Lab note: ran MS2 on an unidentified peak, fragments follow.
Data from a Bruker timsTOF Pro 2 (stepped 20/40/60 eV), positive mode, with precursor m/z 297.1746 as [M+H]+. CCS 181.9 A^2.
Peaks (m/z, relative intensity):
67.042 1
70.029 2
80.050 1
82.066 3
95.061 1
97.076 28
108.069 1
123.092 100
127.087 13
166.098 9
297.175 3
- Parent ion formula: C14H25N4OS+
- Which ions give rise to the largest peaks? 166.098 C8H12N3O+; 127.087 C6H11N2O+; 123.092 C7H11N2+; 97.076 C5H9N2+; 82.066 C5H8N+
- The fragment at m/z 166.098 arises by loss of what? C6H13NS
- What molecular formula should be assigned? C14H24N4OS
- Which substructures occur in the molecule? urea, thioether, pyrazole
- Can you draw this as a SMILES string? CSC1CCC(NC(=O)NC(C)c2cn(C)nc2C)C1
- Compound: 1-[1-(1,3-dimethyl-1H-pyrazol-4-yl)ethyl]-3-[3-(methylsulfanyl)cyclopentyl]urea
